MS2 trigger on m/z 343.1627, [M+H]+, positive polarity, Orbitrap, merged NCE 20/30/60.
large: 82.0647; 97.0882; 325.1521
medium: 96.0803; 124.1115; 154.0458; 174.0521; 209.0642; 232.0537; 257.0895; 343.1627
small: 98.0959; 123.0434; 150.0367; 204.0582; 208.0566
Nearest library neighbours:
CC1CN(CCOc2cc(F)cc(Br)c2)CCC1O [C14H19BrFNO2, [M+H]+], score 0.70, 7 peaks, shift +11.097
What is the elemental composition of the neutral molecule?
C17H21F3N2O2
Can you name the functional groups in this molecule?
lactam; alcohol; tertiary amine; benzene ring; piperidine; trifluoromethyl
Which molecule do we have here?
3-(3-hydroxy-3-methylpiperidin-1-yl)-1-[2-(trifluoromethyl)phenyl]pyrrolidin-2-one
Top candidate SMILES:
CC1(O)CCCN(C2CCN(c3ccccc3C(F)(F)F)C2=O)C1
